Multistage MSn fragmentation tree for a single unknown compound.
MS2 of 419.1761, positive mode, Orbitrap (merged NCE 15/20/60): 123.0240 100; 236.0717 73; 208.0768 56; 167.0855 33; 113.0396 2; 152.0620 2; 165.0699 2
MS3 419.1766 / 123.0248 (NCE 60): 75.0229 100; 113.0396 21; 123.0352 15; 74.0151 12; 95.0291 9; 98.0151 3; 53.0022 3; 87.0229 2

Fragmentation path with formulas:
C25H24FN2O3+, minus C18H20N2O2 gives C7H4FO+
1. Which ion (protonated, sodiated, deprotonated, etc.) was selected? [M+H]+
2. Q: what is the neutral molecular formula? C25H23FN2O3
3. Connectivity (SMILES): c1cc(-c2ccccc2)ccc1CNC(=O)C1CC(O)CN1C(=O)c1ccc(F)cc1
